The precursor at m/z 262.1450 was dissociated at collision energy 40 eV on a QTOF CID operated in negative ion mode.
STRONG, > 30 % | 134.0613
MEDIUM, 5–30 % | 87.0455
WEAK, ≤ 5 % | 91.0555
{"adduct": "[M-H]-", "neutral_mass": "263.1521", "candidate_formulas": "C15H21NO3 (+0.5 ppm), C8H21N7OS (-2.1 ppm), C10H22ClN5O (+3.8 ppm), C8H18FN7O2 (+6.4 ppm); 9 CHNOPSFCl formulas within 10 ppm", "formula": "C15H21NO3", "smiles": "Cc1cccc(C(=O)NC(C)(C)C(C)(C)C(=O)O)c1", "name": "2,2,3-trimethyl-3-[(3-methylphenyl)formamido]butanoic acid"}
